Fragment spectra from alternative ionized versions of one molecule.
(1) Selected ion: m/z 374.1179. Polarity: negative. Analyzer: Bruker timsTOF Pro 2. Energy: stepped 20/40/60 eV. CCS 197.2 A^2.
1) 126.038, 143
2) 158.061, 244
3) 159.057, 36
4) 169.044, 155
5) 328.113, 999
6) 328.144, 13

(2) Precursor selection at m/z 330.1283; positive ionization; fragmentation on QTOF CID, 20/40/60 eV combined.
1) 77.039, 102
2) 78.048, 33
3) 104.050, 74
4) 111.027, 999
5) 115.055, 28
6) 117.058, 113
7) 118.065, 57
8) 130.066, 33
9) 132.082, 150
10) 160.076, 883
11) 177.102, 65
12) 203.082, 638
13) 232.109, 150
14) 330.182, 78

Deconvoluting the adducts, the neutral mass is 329.1197 from 374.1179 as [M+HCOO]-, 329.1210 from 330.1283 as [M+H]+.
Formula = C17H19N3O2S
Fragments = from the [M+H]+ precursor, 232.109 C12H14N3O2+, 203.082 C11H11N2O2+, 160.076 C10H10NO+, 132.082 C9H10N+, 111.027 C6H7S+
Smiles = Cc1ccc(CNC(=O)NC2CC(=O)N(c3ccccc3)C2)s1
